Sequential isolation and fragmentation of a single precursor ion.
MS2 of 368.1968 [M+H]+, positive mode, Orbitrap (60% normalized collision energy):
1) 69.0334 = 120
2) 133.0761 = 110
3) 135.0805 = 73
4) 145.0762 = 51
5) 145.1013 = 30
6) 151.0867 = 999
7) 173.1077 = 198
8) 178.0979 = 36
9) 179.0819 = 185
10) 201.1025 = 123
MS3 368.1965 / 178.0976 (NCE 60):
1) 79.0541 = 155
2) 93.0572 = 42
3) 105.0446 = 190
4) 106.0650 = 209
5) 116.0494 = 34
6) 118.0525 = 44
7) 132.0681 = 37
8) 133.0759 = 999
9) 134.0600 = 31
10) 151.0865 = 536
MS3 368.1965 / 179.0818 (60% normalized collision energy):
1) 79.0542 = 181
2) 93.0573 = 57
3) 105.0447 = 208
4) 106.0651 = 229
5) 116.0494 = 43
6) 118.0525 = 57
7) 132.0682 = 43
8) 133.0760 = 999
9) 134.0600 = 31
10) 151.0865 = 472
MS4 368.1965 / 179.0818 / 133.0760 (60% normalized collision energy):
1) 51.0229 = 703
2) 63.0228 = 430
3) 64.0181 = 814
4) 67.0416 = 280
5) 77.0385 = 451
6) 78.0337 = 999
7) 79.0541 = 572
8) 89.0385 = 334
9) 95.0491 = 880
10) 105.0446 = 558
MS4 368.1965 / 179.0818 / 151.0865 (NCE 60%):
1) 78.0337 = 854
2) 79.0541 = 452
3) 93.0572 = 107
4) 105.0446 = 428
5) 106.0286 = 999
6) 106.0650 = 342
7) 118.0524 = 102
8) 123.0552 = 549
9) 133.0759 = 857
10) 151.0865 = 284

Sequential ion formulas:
C21H26N3O3+, minus C12H14O2 gives C9H12N3O+
formula	C21H25N3O3
smiles	Cc1ccc(OCCCC(=O)N2CCCc3ccc(C(N)=O)nc32)cc1C
